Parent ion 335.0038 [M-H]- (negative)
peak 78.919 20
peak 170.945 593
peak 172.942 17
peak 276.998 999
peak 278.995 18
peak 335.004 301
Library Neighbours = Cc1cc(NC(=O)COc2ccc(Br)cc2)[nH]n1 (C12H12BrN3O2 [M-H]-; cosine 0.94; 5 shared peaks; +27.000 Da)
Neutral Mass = 336.0110
Formula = C14H13BrN2O3
Fragments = 276.998 C12H10BrN2O-; 170.945 C6H4BrO-
Smiles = Cn1cc(NC(=O)COc2ccc(Br)cc2)ccc1=O
Instrument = Bruker timsTOF Pro 2
Collision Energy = 20 eV
Ccs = 173.7
